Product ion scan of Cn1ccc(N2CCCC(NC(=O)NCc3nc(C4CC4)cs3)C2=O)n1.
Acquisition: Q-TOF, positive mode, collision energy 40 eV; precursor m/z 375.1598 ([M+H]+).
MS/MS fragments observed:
strong (>30%): 138.0383 [C7H8NS+] 150.1038 [C8H12N3+]
medium (5-30%): 97.0113 98.0193 98.0720 [C4H8N3+] 177.1144 [C9H13N4+] 221.1038 [C10H13N4O2+] 250.0646 [C11H12N3O2S+]
CCS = 178.1
